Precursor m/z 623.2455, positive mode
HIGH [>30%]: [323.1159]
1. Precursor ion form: [2M+Na]+
2. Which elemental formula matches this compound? C17H17FN2O2
3. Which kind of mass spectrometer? Bruker timsTOF Pro 2
4. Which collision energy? 20 eV
5. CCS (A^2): 249.3
